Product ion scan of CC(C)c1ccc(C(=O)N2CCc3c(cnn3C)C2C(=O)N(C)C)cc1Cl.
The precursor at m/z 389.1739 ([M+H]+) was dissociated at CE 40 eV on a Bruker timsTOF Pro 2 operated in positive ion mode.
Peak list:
109.0764(27)
119.0607(28)
125.0157(35)
136.0874(41)
147.0556(37)
153.0468(20)
164.1185(198)
181.0416(999)
300.1267(41)
316.1214(45)
344.1159(69)
Collision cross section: 204.1
